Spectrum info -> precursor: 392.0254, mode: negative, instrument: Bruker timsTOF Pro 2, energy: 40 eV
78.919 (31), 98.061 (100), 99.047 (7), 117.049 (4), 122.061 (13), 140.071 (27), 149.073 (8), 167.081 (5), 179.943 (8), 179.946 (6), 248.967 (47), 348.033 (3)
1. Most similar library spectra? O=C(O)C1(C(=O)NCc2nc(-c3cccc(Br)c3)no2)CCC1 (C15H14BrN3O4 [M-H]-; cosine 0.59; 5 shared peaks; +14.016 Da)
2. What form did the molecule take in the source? [M-H]-
3. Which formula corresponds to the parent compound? C16H16BrN3O4
4. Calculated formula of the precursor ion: C16H15BrN3O4-
5. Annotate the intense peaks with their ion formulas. 248.967 C10H6BrN2O-, 98.061 C5H8NO-, 78.919 Br-
6. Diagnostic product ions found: 78.919 = bromide
7. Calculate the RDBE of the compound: 10
8. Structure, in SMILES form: CC(NC(=O)C1(C(=O)O)CCC1)c1nc(-c2ccc(Br)cc2)no1
